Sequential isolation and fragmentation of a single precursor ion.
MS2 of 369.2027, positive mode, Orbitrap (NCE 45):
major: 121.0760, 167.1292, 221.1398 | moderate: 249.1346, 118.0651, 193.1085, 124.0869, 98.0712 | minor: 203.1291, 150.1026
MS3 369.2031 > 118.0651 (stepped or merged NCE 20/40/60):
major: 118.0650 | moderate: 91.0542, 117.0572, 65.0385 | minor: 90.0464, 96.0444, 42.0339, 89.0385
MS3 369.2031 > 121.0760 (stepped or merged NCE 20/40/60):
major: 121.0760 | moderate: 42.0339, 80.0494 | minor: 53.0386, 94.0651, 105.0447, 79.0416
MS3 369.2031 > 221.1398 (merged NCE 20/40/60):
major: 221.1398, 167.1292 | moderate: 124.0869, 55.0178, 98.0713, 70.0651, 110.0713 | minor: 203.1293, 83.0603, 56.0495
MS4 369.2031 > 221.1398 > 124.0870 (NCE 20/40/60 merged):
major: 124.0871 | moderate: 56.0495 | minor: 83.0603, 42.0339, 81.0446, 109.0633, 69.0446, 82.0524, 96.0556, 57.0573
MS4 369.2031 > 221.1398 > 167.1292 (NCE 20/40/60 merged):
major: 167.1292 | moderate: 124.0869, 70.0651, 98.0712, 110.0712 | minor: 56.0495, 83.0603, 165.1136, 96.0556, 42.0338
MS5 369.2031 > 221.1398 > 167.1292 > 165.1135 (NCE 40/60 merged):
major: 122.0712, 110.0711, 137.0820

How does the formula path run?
C19H25N6O2+ -(C11H17N5O2)-> C8H8N+
C19H25N6O2+ -(C12H16N4O2)-> C7H9N2+
C19H25N6O2+ -(C8H8N2O)-> C11H17N4O+ -(C5H7NO)-> C6H10N3+
C19H25N6O2+ -(C8H8N2O)-> C11H17N4O+ -(C3H2O)-> C8H15N4+ -(H2)-> C8H13N4+
Identify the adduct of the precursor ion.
[M+H]+
What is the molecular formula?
C19H24N6O2
Translate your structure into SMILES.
CN1C(=O)CC(C(=O)N2CCN(c3nccn3C)CC2)C1c1cccnc1
